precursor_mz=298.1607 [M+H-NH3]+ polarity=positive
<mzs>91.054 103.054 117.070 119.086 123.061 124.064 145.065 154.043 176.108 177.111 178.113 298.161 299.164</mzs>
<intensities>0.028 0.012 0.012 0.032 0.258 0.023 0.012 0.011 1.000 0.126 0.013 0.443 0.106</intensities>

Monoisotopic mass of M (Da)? 314.1794. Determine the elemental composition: C19H23FN2O. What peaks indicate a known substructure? 91.054 = benzyl/tropylium. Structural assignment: C(N)(CCC(=O)N(C)C(C)c1ccccc1F)c1ccccc1. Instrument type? Bruker timsTOF Pro 2. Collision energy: 20 eV. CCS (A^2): 168.8.
